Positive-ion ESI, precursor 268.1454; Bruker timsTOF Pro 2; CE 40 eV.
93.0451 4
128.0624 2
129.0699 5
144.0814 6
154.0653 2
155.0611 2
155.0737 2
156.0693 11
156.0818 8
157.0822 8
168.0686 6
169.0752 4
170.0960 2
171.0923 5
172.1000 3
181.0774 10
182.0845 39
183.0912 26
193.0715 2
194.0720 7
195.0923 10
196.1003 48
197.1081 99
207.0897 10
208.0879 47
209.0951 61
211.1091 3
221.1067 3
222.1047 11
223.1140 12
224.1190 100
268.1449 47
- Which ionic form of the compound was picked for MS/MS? [M+H]+
- Anyone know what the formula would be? C16H17N3O
- Going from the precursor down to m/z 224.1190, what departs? C2H4O
- What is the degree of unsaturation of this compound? 10
- Enter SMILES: Cc1cc(C)c2ncc(C#N)c(N3CCOCC3)c2c1
